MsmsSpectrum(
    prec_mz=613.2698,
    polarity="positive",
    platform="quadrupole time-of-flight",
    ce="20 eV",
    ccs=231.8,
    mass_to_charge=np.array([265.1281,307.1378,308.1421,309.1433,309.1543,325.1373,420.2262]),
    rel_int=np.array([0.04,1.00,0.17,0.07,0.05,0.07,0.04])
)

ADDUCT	[2M+H]+
FORMULA	C12H17F3N4O2
